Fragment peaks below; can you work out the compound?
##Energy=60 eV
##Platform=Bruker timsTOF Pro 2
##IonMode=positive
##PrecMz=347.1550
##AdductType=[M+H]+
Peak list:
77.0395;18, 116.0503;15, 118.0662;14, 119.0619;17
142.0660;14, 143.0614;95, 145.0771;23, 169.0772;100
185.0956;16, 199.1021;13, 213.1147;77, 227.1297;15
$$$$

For [M+H]+ the neutral molecule weighs 347.1550 - 1.0073 = 346.1477.
67 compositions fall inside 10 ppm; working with C17H22N4O2S (+4.0 ppm; RDBE 9).
Subformula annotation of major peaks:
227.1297 C13H15N4+, loss of C4H8O2S
213.1147 C12H13N4+, loss of C5H10O2S
169.0772 C11H9N2+, loss of C6H14N2O2S
145.0771 C9H9N2+, loss of C8H14N2O2S
143.0614 C9H7N2+, loss of C8H16N2O2S
119.0619 C7H7N2+, loss of C10H16N2O2S
77.0395 C6H5+, loss of C11H18N4O2S; phenyl
Identification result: 6-methyl-4-[2-methyl-6-(phenylamino)pyrimidin-4-yl]-1lambda6,4-thiazepane-1,1-dione (C17H22N4O2S) with SMILES Cc1nc(Nc2ccccc2)cc(N2CCS(=O)(=O)CC(C)C2)n1.
